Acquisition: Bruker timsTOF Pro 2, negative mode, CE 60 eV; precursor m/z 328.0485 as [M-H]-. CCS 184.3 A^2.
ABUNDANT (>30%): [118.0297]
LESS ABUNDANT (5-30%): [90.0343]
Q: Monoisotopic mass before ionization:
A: 329.0567
Q: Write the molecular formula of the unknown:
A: C16H12ClN3O3
Q: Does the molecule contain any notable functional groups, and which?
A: amide, nitrile, benzene ring, aryl chloride
Q: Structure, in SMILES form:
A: N#Cc1ccccc1OCC(=O)Nc1cccc(Cl)c1C(N)=O
